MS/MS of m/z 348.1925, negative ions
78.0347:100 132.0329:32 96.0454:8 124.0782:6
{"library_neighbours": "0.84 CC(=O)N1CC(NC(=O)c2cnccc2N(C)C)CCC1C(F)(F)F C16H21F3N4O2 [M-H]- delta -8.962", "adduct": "[M+HCOO]-", "candidate_formulas": "C17H25N3O2 (-1.3 ppm), C10H22FN9O (+3.8 ppm), C14H26FN3O3 (-5.0 ppm), C15H30NO3P (-6.7 ppm), C13H21N9 (+7.6 ppm); 10 CHNOPSFCl formulas within 10 ppm", "formula": "C17H25N3O2", "groups": "urea; pyridine; morpholine", "smiles": "CC(C)C(NC(=O)N1CCOCC1C1CC1)c1ccncc1", "instrument": "Bruker timsTOF Pro 2", "collision_energy": "60 eV", "ccs": "183.8"}
